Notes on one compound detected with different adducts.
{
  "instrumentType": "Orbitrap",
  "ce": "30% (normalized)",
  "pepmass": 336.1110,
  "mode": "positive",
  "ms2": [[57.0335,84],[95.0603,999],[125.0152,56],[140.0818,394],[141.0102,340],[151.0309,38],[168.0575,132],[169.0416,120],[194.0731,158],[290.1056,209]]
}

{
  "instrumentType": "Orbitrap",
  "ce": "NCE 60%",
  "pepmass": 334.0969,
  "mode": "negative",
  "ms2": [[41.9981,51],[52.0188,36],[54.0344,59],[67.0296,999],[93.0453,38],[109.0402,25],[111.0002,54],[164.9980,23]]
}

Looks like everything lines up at 335.1037 from 336.1110 as [M+H]+; 335.1042 from 334.0969 as [M-H]- neutral.
Q: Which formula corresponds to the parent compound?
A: C16H18ClN3O3
Q: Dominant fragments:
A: from the [M+H]+ precursor, 290.1056 C15H17ClN3O+; 194.0731 C11H13ClN+; 141.0102 C7H6ClO+; 140.0818 C6H10N3O+; 95.0603 C5H7N2+
Q: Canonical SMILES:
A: CCC(NC(=O)C(C)n1cccn1)(C(=O)O)c1ccc(Cl)cc1
